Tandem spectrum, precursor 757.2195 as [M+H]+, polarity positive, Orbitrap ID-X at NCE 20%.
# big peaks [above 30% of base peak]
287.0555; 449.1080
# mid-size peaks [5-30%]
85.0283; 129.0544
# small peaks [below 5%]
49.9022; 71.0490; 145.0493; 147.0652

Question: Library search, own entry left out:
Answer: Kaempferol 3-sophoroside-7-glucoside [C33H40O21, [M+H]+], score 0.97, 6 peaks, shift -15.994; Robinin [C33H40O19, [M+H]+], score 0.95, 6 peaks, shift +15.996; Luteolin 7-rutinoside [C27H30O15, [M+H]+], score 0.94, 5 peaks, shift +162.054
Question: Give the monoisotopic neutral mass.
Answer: 756.2113
Question: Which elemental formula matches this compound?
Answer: C33H40O20
Question: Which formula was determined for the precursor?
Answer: C33H41O20+
Question: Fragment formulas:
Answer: 449.1080 C21H21O11+, 287.0555 C15H11O6+, 129.0544 C6H9O3+, 85.0283 C4H5O2+, 71.0490 C4H7O+
Question: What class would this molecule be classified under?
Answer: Flavonoids / Flavonoid glycosides
Question: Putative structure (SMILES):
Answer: CC1OC(OC2C(Oc3c(-c4ccc(O)cc4)oc4cc(OC5OC(CO)C(O)C(O)C5O)cc(O)c4c3=O)OC(CO)C(O)C2O)C(O)C(O)C1O
Question: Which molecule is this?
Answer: Kaempferol 3-O-neohesperidoside 7-O-glucoside
Question: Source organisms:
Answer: Blackstonia perfoliata, Allium ursinum, Allium neapolitanum
